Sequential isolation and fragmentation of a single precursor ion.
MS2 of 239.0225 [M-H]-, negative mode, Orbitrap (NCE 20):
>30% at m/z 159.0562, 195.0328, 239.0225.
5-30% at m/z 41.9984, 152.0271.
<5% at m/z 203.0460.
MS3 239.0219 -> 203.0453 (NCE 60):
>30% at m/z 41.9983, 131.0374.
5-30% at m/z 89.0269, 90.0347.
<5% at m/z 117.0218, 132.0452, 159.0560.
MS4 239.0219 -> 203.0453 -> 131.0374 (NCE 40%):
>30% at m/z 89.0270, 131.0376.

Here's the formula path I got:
C10H8ClN2O3- -(ClH)-> C10H7N2O3- -(C2H2NO2)-> C8H5NO-
{"formula": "C10H9ClN2O3", "smiles": "c1(Cl)ccc(C(=O)O)cc1N1CCNC1=O"}
